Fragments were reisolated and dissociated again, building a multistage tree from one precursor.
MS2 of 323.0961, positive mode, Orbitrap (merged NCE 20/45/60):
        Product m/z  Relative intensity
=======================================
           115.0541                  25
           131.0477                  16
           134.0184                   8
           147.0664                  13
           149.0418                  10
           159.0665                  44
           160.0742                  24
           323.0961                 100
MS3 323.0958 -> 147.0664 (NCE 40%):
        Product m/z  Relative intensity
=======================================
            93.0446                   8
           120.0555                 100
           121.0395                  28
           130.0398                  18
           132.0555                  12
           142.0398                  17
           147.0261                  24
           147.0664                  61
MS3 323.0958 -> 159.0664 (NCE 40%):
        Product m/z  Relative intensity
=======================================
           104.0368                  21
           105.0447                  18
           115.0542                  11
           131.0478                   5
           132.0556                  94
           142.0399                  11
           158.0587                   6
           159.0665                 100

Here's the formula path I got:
C17H15N4OS+ -(C10H8OS)-> C7H7N4+
C17H15N4OS+ -(C9H8OS)-> C8H7N4+
adduct: [M+H]+
formula: C17H14N4OS
smiles: c1coc(C(CNc2ncnc3ncccc23)c2ccsc2)c1
